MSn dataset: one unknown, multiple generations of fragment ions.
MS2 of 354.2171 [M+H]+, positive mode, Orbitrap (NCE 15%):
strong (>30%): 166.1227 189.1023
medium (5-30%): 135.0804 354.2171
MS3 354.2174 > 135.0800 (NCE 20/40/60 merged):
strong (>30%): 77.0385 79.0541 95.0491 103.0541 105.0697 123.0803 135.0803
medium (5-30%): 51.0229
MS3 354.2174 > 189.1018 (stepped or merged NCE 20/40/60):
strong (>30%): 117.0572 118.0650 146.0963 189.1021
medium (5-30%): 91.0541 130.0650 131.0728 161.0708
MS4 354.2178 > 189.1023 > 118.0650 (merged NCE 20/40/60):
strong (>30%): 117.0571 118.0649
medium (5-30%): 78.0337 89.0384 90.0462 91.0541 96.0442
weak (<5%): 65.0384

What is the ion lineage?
C21H28N3O2+ -(C12H17N3O)-> C9H11O+
C21H28N3O2+ -(C10H15NO)-> C11H13N2O+ -(C3H5NO)-> C8H8N+
Assigned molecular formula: C21H27N3O2
Structure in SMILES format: N(C)(Cc1cc(C)ccc1OC)C(=O)NCC1(c2ccccn2)CCC1
